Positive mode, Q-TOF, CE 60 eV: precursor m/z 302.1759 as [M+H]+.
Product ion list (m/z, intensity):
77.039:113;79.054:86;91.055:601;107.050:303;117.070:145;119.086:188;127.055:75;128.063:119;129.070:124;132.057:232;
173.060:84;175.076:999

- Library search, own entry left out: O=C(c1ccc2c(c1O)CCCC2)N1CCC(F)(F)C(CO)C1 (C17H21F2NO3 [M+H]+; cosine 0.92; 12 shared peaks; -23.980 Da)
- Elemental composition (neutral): C18H23NO3
- Molecular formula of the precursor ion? C18H24NO3+
- Assign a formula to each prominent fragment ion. 175.076 C11H11O2+; 132.057 C9H8O+; 119.086 C9H11+; 107.050 C7H7O+; 91.055 C7H7+
- Identify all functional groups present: amide; phenol; benzene ring
- Proposed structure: c1cc(C(=O)NC2CC23CCOCC3)c(O)c2c1CCCC2
